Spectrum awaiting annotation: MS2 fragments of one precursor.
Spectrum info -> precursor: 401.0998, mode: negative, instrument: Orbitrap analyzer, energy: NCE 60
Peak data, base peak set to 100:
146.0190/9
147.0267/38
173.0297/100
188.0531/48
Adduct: [M-H]-. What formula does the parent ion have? C20H21N2O3S2-. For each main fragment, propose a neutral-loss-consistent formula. 188.0531 C11H10NS-. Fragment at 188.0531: C11H10NS-. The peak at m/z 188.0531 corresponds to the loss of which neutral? C9H11NO3S. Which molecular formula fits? C20H22N2O3S2. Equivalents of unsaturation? 11. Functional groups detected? methoxy, sulfonamide, benzene ring, thiazole. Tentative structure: COc1ccc(S(=O)(=O)NCCc2sc(-c3ccccc3)nc2C)cc1C.
